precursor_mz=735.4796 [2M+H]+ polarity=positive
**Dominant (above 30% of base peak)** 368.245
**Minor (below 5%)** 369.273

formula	C21H29N5O
precursor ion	C42H59N10O2+
fragments	368.245 C21H30N5O+
instrument	Bruker timsTOF Pro 2
collision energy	20 eV
ccs	275.4
